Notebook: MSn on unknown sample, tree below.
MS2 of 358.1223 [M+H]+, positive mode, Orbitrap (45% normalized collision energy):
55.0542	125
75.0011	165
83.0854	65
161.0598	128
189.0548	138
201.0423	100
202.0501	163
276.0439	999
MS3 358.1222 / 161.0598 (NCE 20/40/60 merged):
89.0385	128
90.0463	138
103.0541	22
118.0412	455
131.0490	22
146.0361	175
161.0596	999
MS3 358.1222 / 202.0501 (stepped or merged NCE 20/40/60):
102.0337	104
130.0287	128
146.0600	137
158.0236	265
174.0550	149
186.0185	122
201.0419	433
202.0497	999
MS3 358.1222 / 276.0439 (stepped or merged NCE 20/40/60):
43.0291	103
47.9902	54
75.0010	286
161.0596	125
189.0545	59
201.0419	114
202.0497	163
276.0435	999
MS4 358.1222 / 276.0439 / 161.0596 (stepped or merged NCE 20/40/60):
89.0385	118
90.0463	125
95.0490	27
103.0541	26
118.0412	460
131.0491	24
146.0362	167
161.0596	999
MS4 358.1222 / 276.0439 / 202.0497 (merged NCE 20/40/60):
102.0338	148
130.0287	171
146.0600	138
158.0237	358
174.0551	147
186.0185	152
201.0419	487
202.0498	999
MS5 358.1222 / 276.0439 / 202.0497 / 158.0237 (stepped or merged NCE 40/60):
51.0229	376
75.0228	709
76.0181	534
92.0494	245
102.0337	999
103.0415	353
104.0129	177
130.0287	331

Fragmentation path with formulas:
C18H20N3O3S+, minus C6H10 gives C12H10N3O3S+
What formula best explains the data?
C18H19N3O3S
Structure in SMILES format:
COc1ccc2oc(=O)c(-c3nnc(NC4CCCCC4)s3)cc2c1
